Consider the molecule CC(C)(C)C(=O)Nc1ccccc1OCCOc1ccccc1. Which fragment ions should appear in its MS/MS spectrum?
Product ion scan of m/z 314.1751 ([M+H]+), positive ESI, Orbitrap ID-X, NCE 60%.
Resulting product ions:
weak (up to 5%): 41.0385; 45.0333; 67.0538; 91.0539; 93.0695; 95.0490; 136.0752; 174.1025
medium (5 to 30%): 105.0694; 121.0281
strong (over 30%): 57.0696
